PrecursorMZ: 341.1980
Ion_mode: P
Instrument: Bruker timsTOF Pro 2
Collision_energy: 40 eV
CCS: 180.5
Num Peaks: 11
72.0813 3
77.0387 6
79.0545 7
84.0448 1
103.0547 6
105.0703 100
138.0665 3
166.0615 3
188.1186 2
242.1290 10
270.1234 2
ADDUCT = [M+H]+
FORMULA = C19H24N4O2
DIAGNOSTIC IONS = 77.0387 = phenyl
SMILES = O=C1CC(C(=O)Nc2ccnn2CCc2ccccc2)CN1C(C)C
